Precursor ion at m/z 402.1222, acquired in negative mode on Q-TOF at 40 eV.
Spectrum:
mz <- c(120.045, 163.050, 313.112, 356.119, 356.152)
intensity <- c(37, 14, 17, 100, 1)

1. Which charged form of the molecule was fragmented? [M+HCOO]-
2. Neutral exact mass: 357.1244
3. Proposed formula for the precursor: C20H21ClN3O4-
4. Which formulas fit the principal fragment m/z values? 356.119 C19H19ClN3O2-, 313.112 C18H18ClN2O-, 163.050 C8H7N2O2-, 120.045 C7H6NO-
5. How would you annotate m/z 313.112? C18H18ClN2O-
6. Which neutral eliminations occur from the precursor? CH2O2 (formic acid from the adduct) to 356.119
7. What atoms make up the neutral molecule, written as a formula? C19H20ClN3O2
8. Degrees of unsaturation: 11
9. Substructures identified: amide; aniline nitrogen; benzene ring; pyrrolidine; aryl chloride
10. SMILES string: NC(=O)c1cccc(C(=O)NCC2CCN(c3ccc(Cl)cc3)C2)c1
